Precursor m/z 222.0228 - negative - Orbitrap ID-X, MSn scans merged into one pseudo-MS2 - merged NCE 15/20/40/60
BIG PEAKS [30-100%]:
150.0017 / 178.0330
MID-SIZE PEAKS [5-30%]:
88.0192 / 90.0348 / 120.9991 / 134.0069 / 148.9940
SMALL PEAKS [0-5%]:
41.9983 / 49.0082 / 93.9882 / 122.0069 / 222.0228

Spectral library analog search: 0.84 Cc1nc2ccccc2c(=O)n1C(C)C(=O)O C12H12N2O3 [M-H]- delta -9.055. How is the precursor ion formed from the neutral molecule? [M-H]-. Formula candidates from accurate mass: C8H11F2NS2 (-0.1 ppm), C10H9NO3S (-1.1 ppm), C7H7F2NO5 (+3.8 ppm), C5H9F4NO2S (+4.8 ppm); 6 CHNOPSFCl formulas within 5 ppm. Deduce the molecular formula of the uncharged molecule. C10H9NO3S. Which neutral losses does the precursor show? CO2 (carbon dioxide) to 178.0330. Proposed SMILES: OC(=O)c1cc2c(OCC)ccnc2s1.
